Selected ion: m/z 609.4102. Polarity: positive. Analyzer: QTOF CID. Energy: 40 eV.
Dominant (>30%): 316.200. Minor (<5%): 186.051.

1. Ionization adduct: [2M+Na]+
2. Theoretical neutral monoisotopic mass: 293.2103
3. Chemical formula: C16H27N3O2
4. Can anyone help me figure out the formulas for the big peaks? 316.200 C16H27N3NaO2+
